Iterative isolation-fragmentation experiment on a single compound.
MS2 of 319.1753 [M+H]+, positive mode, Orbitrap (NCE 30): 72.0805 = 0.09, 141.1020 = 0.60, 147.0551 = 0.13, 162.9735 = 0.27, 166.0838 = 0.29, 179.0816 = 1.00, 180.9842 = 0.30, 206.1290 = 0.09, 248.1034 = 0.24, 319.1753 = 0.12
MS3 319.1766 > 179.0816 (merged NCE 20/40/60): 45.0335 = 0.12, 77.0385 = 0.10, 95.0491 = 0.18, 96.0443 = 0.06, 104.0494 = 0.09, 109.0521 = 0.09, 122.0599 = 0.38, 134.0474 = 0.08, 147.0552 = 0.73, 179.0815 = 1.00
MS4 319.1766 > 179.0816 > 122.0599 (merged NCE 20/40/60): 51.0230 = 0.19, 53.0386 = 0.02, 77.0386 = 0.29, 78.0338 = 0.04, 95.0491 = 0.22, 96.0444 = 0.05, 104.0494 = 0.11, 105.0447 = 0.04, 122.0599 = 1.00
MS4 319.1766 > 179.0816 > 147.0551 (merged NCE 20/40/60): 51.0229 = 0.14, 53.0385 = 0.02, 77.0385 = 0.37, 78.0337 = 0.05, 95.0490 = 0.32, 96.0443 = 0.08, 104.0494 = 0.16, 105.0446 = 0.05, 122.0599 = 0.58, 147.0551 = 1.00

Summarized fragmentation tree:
C16H23N4O3+ -(C7H12N2O)-> C9H11N2O2+ -(C2H3NO)-> C7H8NO+
C16H23N4O3+ -(C7H12N2O)-> C9H11N2O2+ -(CH4O)-> C8H7N2O+
Empirical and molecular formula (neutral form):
C16H22N4O3
Q: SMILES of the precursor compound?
COCCc1ccnc(NC(=O)N2CC(NC(=O)C3CC3)C2)c1
